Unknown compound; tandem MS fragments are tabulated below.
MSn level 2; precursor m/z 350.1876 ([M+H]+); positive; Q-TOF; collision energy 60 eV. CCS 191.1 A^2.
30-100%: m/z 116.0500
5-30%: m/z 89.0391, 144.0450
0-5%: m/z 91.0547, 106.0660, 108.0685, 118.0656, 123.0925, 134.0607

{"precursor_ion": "C21H24N3O2+", "formula": "C21H23N3O2", "rdbe": "12", "smiles": "Cc1ccc(NC(=O)c2cccc3cc[nH]c23)cc1NC(=O)C(C)(C)C"}
